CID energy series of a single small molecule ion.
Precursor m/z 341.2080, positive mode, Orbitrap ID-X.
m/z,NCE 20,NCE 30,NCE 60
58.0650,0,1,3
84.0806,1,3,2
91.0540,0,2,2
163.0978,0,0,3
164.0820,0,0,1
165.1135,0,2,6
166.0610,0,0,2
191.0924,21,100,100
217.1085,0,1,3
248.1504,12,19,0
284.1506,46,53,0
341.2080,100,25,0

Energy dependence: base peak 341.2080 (C18H25N6O+) at low CE -> 191.0924 (C9H11N4O+) at high CE.
Question: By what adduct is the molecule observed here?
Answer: [M+H]+
Question: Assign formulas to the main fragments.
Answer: 284.1506 C15H18N5O+; 248.1504 C12H18N5O+; 191.0924 C9H11N4O+
Question: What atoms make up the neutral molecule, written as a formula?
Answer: C18H24N6O
Question: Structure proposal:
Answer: N1(C)CCN(c2nc(C)c(NC(=O)Nc3ccccc3)c(C)n2)CC1
